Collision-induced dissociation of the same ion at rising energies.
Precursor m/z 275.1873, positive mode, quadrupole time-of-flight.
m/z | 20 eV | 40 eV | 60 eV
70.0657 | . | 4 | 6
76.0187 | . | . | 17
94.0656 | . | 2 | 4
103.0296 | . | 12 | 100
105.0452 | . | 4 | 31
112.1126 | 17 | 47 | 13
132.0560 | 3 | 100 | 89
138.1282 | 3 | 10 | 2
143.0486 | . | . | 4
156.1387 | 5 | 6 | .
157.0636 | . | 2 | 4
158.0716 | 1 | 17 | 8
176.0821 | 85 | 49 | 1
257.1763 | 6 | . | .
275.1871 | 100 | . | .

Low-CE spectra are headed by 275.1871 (C15H23N4O+); high-CE spectra are headed by 103.0296 (C6H3N2+).
adduct: [M+H]+
fragments: 176.0821 C9H10N3O+; 158.0716 C9H8N3+; 132.0560 C7H6N3+; 112.1126 C7H14N+; 105.0452 C6H5N2+; 103.0296 C6H3N2+; 76.0187 C5H2N+
formula: C15H22N4O
smiles: CC1CCN(CC(O)CNc2cc(C#N)ccn2)CC1
